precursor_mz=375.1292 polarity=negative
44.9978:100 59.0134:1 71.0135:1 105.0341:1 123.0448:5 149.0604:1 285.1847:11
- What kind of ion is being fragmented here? [M+HCOO]-
- State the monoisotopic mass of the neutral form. 330.1315
- Formula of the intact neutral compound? C15H22O8
- Instrument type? Orbitrap ID-X
- Collision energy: NCE 60
